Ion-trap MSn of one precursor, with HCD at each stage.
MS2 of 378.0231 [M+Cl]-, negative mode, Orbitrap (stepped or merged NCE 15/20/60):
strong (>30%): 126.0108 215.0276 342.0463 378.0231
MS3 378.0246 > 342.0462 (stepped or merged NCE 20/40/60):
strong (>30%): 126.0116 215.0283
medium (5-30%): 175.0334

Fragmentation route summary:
C17H14Cl2N3OS- -(ClH)-> C17H13ClN3OS-
- Elemental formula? C17H14ClN3OS
- Give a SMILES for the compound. O=C(NCc1ccnc(-c2cccs2)c1)Nc1ccccc1Cl
